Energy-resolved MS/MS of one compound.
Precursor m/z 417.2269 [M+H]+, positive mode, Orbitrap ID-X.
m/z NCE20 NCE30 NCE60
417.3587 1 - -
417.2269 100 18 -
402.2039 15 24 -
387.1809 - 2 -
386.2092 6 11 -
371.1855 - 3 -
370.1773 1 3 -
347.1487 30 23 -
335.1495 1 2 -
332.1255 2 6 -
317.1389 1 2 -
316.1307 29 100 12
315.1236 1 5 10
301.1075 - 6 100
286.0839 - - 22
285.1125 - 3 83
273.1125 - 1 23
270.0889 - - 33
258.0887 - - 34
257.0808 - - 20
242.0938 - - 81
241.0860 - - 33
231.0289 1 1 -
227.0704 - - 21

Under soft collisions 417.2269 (C24H33O6+) leads; under hard collisions 301.1075 (C17H17O5+) leads.
What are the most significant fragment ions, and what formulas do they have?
402.2039 C23H30O6+; 386.2092 C23H30O5+; 347.1487 C19H23O6+; 316.1307 C18H20O5+; 301.1075 C17H17O5+; 286.0839 C16H14O5+; 285.1125 C17H17O4+; 273.1125 C16H17O4+
Anyone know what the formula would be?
C24H32O6
Class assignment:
Tannins / Hydrolyzable tannins
Structure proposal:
COc1cc2c(c(OC)c1OC)-c1c(cc(OC)c(OC)c1OC)CC(C)C(C)C2
Which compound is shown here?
schisandrin A
Known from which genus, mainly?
Schisandra
